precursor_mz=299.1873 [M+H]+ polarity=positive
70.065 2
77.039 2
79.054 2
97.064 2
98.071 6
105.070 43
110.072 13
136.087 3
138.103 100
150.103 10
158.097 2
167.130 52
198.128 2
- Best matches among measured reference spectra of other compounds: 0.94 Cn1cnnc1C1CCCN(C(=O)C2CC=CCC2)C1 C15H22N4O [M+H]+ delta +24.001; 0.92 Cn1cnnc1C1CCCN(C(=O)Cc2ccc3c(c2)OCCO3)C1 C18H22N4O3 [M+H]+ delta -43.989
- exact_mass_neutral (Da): 298.1794
- Molecular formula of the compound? C17H22N4O
- Which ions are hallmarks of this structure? 77.039 = phenyl
- Functional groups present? amide; benzene ring; piperidine
- Proposed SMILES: Cc1ccccc1CC(=O)N1CCCC(c2nncn2C)C1
- Which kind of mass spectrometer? Bruker timsTOF Pro 2
- Collision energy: 40 eV
- CCS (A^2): 168.7
